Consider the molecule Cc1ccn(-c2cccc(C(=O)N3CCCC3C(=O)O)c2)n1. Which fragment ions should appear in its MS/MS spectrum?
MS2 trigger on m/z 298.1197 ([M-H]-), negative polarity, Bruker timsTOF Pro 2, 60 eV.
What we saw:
- weak: 141.0453 / 208.0879
- medium: 115.0421 / 116.0501 / 144.0454 / 157.0767 / 213.1035
- strong: 81.0450
